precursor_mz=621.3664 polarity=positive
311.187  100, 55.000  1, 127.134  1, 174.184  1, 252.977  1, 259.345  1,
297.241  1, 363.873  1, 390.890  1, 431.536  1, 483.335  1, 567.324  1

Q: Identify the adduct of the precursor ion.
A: [2M+H]+
Q: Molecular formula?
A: C18H22N4O
Q: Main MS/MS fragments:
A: 311.187 C18H23N4O+
Q: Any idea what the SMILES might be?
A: CC(C(=O)N1CCc2ccccc21)N1CCc2c(ncn2C)C1
Q: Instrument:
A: Bruker timsTOF Pro 2
Q: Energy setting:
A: 20 eV
Q: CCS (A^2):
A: 234.0
